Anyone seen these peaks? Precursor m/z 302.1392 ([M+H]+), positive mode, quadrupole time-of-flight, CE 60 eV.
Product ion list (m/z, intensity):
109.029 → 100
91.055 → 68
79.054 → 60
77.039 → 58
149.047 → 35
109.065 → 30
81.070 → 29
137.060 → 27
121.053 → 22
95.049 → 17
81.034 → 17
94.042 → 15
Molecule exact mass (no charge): 301.1314. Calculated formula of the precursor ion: C17H20NO4+. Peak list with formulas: 149.047 C8H7NO2+; 109.029 C6H5O2+; 91.055 C7H7+; 79.054 C6H7+; 77.039 C6H5+. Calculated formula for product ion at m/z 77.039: C6H5+. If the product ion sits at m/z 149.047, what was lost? C9H13O2. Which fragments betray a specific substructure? 77.039 = phenyl. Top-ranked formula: C17H19NO4. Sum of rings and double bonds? 9. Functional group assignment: amide, methoxy, benzene ring, furan. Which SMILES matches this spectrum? COc1ccc2c(c1)N(C(=O)c1occc1C(C)C)CCO2.
